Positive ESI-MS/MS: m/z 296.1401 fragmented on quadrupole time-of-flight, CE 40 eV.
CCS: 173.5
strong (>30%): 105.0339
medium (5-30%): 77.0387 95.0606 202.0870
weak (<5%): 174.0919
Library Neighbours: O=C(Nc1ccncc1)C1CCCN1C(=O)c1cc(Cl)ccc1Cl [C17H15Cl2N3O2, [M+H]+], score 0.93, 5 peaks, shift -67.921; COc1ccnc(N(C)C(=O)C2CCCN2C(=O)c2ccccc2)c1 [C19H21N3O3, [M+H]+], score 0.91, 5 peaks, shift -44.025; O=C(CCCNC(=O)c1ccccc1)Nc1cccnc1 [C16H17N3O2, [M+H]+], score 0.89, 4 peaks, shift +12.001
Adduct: [M+H]+
Candidate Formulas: C9H19ClFN7O (+1.6 ppm), C17H17N3O2 (+2.5 ppm), C9H21N5O4S (+4.7 ppm), C11H22ClN3O4 (+10.0 ppm); 23 CHNOPSFCl formulas within 10 ppm
Formula: C17H17N3O2
Precursor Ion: C17H18N3O2+
Fragments: 202.0870 C12H12NO2+; 105.0339 C7H5O+; 95.0606 C5H7N2+; 77.0387 C6H5+
Groups: amide; benzene ring; pyridine; pyrrolidine
Smiles: O=C(Nc1ccncc1)C1CCCN1C(=O)c1ccccc1
